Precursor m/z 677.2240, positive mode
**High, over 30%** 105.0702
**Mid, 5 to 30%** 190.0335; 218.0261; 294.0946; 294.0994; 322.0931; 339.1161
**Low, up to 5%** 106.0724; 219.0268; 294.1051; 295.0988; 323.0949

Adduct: [2M+H]+
Formula: C19H18N2O2S
Rdbe: 12
Smiles: Cc1ccccc1CNC(=O)Cn1cc(-c2ccccc2)sc1=O
Instrument: Bruker timsTOF Pro 2
Collision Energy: 40 eV
